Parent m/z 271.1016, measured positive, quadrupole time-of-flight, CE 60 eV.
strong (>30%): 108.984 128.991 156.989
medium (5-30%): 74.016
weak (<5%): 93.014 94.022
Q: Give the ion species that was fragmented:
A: [M+H]+
Q: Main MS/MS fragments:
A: 128.991 C6H3ClF+; 108.984 C6H2Cl+; 94.022 C6H3F+; 93.014 C6H2F+
Q: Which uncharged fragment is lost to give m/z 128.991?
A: C7H14N2O
Q: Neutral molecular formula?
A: C13H16ClFN2O
Q: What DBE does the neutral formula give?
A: 6
Q: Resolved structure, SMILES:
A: NCC1CCN(C(=O)c2ccc(Cl)cc2F)CC1
